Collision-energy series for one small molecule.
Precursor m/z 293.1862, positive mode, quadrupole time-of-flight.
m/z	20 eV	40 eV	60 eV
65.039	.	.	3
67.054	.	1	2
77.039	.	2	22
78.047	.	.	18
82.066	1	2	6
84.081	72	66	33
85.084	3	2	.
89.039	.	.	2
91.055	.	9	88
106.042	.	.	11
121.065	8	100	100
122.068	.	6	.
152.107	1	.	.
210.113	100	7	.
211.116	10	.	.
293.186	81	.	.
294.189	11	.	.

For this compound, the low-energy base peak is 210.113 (C11H16NO3+) and the high-energy base peak is 121.065 (C8H9O+).
Adduct: [M+H]+
Formula: C16H24N2O3
Smiles: COc1cccc(CN(C)C(=O)COC2CCNCC2)c1
